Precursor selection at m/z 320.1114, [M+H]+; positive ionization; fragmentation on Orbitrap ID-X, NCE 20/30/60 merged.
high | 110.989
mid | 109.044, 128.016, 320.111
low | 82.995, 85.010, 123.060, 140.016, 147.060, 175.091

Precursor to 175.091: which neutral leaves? C5H7NO2S
Deduce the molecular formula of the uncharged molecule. C17H18FNO2S
Suggested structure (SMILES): O=C(NCC1(c2ccc(F)cc2)CCOCC1)c1ccsc1
